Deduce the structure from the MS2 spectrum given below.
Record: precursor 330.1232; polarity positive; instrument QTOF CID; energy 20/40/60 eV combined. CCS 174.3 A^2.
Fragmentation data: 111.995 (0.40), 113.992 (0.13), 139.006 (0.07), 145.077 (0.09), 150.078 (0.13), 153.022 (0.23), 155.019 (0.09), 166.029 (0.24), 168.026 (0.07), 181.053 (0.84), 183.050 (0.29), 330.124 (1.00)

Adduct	[M+H]+
Formula	C15H16ClN7
Smiles	Cc1cc(NC2CCN(c3ncccc3Cl)C2)n2ncnc2n1
